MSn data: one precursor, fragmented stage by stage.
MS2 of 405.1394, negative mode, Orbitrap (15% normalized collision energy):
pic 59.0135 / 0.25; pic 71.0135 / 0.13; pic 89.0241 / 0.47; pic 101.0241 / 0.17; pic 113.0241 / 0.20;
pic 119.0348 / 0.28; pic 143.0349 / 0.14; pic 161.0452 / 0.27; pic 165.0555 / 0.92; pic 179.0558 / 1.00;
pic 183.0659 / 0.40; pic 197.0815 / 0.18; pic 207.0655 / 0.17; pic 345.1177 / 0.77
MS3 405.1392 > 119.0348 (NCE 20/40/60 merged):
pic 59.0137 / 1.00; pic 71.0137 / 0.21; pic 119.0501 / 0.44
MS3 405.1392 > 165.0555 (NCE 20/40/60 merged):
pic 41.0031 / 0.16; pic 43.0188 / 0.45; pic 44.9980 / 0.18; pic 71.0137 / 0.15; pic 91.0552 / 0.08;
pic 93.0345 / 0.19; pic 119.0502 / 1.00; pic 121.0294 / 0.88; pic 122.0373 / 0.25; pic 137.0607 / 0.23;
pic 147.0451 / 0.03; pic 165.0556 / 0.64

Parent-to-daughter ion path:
C17H25O11- -(C13H18O7)-> C4H7O4-
C17H25O11- -(C8H16O8)-> C9H9O3-
Adduct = [M-H]-
Formula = C17H26O11
Class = Lipids and lipid-like molecules > Prenol lipids > Terpene glycosides
Np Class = Terpenoids / Monoterpenoids / Iridoids monoterpenoids
Smiles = CC(=O)OC1(C)CC(O)C2(O)C=COC(OC3OC(CO)C(O)C(O)C3O)C12
Name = 8-O-Acetylharpagide
